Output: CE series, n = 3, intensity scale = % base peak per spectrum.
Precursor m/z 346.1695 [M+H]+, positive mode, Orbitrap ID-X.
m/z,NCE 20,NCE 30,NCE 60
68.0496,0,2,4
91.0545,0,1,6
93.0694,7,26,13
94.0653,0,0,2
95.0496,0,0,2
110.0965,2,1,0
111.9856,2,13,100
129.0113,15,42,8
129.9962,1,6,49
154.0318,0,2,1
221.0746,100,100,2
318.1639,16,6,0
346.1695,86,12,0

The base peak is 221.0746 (C11H13N2OS+) when the collision energy is low and 111.9856 (C4H2NOS+) when it is high.
- Which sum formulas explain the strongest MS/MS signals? 221.0746 C11H13N2OS+, 129.0113 C4H5N2OS+, 111.9856 C4H2NOS+, 93.0694 C7H9+
- Which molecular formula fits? C17H23N5OS
- Molecular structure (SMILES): CC(C)(C)c1cn(C2CC3CCC(C2)N3C(=O)c2cscn2)nn1
